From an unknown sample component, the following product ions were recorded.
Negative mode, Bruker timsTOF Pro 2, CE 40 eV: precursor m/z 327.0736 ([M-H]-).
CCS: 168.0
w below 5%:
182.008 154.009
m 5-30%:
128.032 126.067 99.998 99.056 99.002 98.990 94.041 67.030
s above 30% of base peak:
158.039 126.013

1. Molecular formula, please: C13H14F2N4O2S
2. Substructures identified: amide, methoxy, thioether, benzene ring, aryl fluoride
3. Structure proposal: COCCn1cnnc1SCC(=O)Nc1cc(F)ccc1F
